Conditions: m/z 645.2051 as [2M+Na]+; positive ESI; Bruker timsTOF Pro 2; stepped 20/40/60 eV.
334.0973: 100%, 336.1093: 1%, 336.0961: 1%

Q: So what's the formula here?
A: C17H14FN3O2
Q: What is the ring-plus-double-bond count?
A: 12
